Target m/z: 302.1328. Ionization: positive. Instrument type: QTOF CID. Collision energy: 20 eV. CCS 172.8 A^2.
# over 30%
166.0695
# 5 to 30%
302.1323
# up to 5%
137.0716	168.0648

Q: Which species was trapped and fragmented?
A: [M+H]+
Q: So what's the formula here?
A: C16H19N3OS
Q: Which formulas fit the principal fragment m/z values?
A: 166.0695 C9H12NS+
Q: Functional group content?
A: amide, pyridine, thiazole
Q: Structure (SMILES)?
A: Cc1cncc(C(=O)NC2(c3nc(C)cs3)CCCC2)c1
